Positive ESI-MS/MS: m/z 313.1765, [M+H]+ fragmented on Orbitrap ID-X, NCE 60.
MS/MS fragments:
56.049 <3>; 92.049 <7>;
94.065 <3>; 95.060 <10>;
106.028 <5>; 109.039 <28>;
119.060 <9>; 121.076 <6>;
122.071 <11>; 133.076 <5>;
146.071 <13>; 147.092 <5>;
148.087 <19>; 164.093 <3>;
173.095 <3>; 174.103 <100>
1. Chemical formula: C16H20N6O
2. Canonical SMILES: n1ccc(C(=O)N(C)C2CN(c3cc4c(nn3)CCC4)C2)n1C
